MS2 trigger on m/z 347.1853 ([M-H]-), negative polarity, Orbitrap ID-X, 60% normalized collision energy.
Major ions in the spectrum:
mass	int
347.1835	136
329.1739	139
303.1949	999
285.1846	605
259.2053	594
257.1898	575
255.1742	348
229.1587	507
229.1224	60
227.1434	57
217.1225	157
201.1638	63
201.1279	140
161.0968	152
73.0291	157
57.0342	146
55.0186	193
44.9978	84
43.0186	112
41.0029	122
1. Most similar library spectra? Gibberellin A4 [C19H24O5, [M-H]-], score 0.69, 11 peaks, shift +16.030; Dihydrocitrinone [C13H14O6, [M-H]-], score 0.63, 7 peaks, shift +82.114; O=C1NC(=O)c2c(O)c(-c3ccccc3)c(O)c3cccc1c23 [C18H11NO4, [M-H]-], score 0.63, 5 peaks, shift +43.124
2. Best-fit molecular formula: C20H28O5
3. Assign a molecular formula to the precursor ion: C20H27O5-
4. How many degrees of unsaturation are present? 7
5. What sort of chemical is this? Prenol lipids / Diterpenoids
6. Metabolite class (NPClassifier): Terpenoids / Diterpenoids / Gibberellins
7. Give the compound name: Gibberellin A14
8. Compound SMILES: C=C1CC23CC1CCC2C1(C)CCC(O)C(C)(C(=O)O)C1C3C(=O)O
9. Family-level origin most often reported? Poaceae
